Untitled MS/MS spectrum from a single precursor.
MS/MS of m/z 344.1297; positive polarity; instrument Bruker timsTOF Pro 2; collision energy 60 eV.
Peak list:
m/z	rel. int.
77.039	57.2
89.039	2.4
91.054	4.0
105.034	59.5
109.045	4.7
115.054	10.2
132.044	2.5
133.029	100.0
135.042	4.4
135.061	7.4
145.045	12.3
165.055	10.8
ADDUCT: [M+H]+
FORMULA: C19H18FNO4
SMILES: COc1ccc(CNC(=O)C2CC2c2cccc(F)c2)cc1C(=O)O
NAME: 5-({[2-(3-fluorophenyl)cyclopropyl]formamido}methyl)-2-methoxybenzoic acid
